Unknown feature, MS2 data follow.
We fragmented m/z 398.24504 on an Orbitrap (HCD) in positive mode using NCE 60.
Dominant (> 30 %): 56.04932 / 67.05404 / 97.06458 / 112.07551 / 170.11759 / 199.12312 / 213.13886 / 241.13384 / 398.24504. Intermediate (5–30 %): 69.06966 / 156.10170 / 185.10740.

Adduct [M+H]+ -> M = 398.24504 - 1.0073 = 397.2378 Da
Tolerance 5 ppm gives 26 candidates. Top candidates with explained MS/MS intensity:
C16H31N9OS +1.3 ppm, 89%
C14H33FN7O3P +2.8 ppm, 100%
C23H31N3O3 +3.1 ppm, 100%
Coverage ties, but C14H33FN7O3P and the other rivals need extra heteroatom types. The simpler C23H31N3O3 is right (+3.1 ppm; RDBE 10).
Consistent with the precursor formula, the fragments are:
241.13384 C15H17N2O+, loss of C8H15NO2
213.13886 C14H17N2+, loss of C9H15NO3
170.11759 C9H16NO2+, loss of C14H16N2O
112.07551 C6H10NO+, loss of C17H22N2O2
97.06458 C6H9O+, loss of C17H23N3O2
Annotated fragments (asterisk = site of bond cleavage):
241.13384 *C(=O)Cn1c(C2CCCCC2)nc2ccccc21
213.13886 *Cn1c(C2CCCCC2)nc2ccccc21
97.06458 *CC1(*)CCOCC1
Output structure O=C(Cn1c(C2CCCCC2)nc2ccccc21)N1CCOC2(CCOCC2)C1, formula C23H31N3O3.
